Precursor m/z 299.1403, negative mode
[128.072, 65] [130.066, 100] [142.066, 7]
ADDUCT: [M-H]-
NEUTRAL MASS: 300.1474
FORMULA: C17H20N2O3
PRECURSOR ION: C17H19N2O3-
FRAGMENTS: 142.066 C10H8N-, 130.066 C9H8N-, 128.072 C6H10NO2-
SMILES: Cc1cn(CC(=O)N2CCC(C)(C(=O)O)C2)c2ccccc12
NAME: 3-methyl-1-[2-(3-methyl-1H-indol-1-yl)acetyl]pyrrolidine-3-carboxylic acid
INSTRUMENT: Bruker timsTOF Pro 2
COLLISION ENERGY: 60 eV
CCS: 178.9
